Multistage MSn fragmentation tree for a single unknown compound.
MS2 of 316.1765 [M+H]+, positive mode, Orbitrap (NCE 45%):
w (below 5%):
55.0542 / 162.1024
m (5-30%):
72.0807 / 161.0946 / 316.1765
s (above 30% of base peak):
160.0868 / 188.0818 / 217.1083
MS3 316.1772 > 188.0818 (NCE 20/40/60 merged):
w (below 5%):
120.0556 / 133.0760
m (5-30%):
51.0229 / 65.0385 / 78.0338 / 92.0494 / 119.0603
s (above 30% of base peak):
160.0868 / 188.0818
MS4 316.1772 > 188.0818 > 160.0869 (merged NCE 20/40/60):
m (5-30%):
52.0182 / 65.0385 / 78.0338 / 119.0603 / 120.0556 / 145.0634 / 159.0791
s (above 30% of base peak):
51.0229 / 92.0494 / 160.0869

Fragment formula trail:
C16H22N5O2+ -(C6H12N2O)-> C10H10N3O+ -(CO)-> C9H10N3+
1. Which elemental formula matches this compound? C16H21N5O2
2. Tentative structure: Cc1cc(C(=O)N2CC(=O)NCC2(C)C)c2c(C)nn(C)c2n1
